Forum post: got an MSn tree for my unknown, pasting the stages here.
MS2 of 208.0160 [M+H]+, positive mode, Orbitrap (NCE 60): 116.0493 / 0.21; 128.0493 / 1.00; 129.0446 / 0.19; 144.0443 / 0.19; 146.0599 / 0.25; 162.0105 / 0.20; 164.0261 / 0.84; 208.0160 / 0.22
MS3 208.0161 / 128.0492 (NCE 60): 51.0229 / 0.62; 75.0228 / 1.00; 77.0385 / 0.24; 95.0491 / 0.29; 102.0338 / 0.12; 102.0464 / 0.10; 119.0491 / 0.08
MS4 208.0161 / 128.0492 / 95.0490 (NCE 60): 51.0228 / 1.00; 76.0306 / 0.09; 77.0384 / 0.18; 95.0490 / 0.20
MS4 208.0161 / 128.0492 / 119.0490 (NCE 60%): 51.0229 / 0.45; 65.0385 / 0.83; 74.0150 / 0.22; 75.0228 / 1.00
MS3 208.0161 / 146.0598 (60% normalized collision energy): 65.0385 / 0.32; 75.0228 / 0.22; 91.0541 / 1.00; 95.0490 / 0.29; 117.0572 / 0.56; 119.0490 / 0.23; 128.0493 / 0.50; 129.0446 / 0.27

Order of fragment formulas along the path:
C10H7ClNO2+, minus CHClO2 gives C9H6N+
formula: C10H6ClNO2
smiles: C(=O)(O)c1ccc(Cl)c2ncccc12
name: 8-chloroquinoline-5-carboxylic acid
